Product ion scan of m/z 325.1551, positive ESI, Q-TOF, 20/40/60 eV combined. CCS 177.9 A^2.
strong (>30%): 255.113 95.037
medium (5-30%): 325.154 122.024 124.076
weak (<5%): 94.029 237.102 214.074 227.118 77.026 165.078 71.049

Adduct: [M+H]+
Neutral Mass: 324.1474
Fragments: 255.113 C15H15N2O2+; 237.102 C15H13N2O+; 227.118 C14H15N2O+; 214.074 C12H10N2O2+; 124.076 C7H10NO+; 122.024 C6H4NO2+; 95.037 C5H5NO+; 94.029 C5H4NO+
Neutral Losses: C4H8O2 (C4H8O2) to 237.102
Formula: C19H20N2O3
Groups: amide, benzene ring, pyridine
Smiles: c1ccccc1N(CC=C)C(=O)c1ccnc(OC2CCOC2)c1
